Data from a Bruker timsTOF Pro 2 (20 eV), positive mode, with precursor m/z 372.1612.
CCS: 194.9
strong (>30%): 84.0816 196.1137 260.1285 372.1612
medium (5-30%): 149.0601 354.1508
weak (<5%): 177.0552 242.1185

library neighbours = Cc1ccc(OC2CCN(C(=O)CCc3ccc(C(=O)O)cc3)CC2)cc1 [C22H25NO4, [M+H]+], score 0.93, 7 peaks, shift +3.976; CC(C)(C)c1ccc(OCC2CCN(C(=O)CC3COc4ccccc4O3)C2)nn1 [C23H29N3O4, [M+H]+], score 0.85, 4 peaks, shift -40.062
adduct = [M+H]+
neutral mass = 371.1533
candidate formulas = C14H28ClFN3O3P (-0.4 ppm), C21H22FNO4 (+1.7 ppm), C10H22FN7O7 (-6.9 ppm); 74 CHNOPSFCl formulas within 10 ppm
formula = C21H22FNO4
fragments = 354.1508 C21H21FNO3+, 260.1285 C15H18NO3+, 196.1137 C11H15FNO+, 149.0601 C9H9O2+, 84.0816 C5H10N+
rdbe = 11
groups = carboxylic acid, amide, benzene ring, piperidine, aryl fluoride
smiles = O=C(O)c1ccc(CCC(=O)N2CCC(Oc3ccc(F)cc3)CC2)cc1
